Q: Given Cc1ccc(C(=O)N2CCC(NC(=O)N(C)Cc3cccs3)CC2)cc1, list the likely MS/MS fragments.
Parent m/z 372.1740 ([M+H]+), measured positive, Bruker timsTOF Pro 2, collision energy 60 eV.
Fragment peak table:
tall [30-100%]:
91.055 [C7H7+],97.011 [C5H5S+],119.050 [C8H7O+]
Collision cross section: 189.8
